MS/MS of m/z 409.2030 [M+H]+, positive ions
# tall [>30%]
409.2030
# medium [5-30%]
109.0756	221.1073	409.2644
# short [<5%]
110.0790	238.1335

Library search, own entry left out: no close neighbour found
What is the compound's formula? C26H24N4O
Top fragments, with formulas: 238.1335 C15H16N3+; 221.1073 C15H13N2+
Please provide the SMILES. O=C(CCn1ccc2ccccc21)NC(Cc1ccccc1)c1nc2ccccc2[nH]1
Which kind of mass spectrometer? Orbitrap ID-X
Which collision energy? NCE 20
